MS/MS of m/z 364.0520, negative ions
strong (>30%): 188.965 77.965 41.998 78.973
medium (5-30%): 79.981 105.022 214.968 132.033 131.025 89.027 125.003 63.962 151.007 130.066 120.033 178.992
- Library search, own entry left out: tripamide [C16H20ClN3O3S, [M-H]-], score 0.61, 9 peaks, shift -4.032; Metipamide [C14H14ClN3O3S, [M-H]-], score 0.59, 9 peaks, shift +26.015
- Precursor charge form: [M-H]-
- Identify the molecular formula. C16H16ClN3O3S
- Do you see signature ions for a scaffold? 41.998 = cyanate
- Library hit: Indapamide
- Best-matching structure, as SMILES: CC1Cc2ccccc2N1NC(=O)c1ccc(Cl)c(S(N)(=O)=O)c1
- Instrument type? Orbitrap ID-X
- Energy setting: NCE 60%
